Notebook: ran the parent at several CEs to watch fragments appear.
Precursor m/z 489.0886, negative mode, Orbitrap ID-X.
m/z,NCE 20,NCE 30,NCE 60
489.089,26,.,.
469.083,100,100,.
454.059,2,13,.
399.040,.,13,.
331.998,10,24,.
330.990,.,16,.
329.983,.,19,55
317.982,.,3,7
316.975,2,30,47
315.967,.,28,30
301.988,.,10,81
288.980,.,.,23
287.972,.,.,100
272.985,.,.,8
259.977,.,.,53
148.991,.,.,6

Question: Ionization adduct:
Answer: [M-H]-
Question: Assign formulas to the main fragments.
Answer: 469.083 C23H19Cl2N4O3-; 454.059 C22H16Cl2N4O3-; 301.988 C14H6Cl2N3O-
Question: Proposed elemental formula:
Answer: C23H21Cl2FN4O3
Question: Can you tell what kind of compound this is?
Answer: Organoheterocyclic compounds > Diazanaphthalenes > Benzodiazines
Question: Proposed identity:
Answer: Poziotinib
Question: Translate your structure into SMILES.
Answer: c1(Nc2ccc(Cl)c(Cl)c2F)ncnc2cc(OC)c(OC3CCN(C(=O)C=C)CC3)cc12
